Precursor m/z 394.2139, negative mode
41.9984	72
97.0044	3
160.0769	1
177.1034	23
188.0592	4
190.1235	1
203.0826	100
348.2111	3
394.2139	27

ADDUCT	[M-H]-
NEUTRAL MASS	395.2209
CANDIDATE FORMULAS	C23H29N3O3 (+0.7 ppm), C11H29F4N9S (+2.3 ppm), C17H30N7O2P (+3.3 ppm), C20H36ClF2NS (-3.4 ppm), C13H30FN9O2S (-3.9 ppm); 25 CHNOPSFCl formulas within 5 ppm
FORMULA	C23H29N3O3
FRAGMENTS	203.0826 C11H11N2O2-; 188.0592 C10H8N2O2-; 177.1034 C10H13N2O-; 41.9984 CNO-
GROUPS	amide, alcohol, tertiary amine, benzene ring, piperidine
SMILES	CC(NC(=O)C(c1ccccc1)N1CCC(O)CC1)C(=O)NCc1ccccc1
INSTRUMENT	Orbitrap ID-X, MSn scans merged into one pseudo-MS2
COLLISION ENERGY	merged NCE 20/30/40/60
